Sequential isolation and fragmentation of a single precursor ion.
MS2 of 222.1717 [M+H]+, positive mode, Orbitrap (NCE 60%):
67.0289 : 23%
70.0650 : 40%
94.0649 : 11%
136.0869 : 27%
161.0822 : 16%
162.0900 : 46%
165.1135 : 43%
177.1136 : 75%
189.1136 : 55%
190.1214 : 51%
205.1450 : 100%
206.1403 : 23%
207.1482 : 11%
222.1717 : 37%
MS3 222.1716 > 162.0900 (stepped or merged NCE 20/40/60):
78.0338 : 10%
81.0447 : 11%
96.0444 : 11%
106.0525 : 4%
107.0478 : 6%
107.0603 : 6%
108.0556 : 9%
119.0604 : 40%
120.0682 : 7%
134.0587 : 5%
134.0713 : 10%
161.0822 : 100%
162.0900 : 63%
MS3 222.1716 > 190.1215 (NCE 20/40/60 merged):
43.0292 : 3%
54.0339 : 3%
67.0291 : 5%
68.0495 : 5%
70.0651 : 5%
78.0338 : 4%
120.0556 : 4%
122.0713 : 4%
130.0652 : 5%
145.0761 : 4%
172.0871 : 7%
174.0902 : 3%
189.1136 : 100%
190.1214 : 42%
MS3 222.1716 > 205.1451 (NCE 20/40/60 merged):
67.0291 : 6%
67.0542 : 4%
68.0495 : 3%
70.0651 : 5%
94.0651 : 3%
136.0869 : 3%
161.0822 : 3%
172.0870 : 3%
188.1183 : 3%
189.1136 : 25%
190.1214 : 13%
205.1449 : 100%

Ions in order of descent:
C11H20N5+ -(C3H10N)-> C8H10N4+
C11H20N5+ -(CH6N)-> C10H14N4+
C11H20N5+ -(H3N)-> C11H17N4+
Elemental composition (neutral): C11H19N5. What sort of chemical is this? Organonitrogen compounds / Amines. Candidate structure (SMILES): CC(C)c1cc(N2CCC(N)C2)nc(N)n1.
